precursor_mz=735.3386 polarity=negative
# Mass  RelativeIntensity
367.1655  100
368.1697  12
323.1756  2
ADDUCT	[2M-H]-
FORMULA	C21H24N2O4
SMILES	N(C(=O)C1(C)CCN(Cc2ccccc2)CC1)c1ccc(O)c(C(=O)O)c1
INSTRUMENT	Bruker timsTOF Pro 2
COLLISION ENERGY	40 eV
CCS	277.1
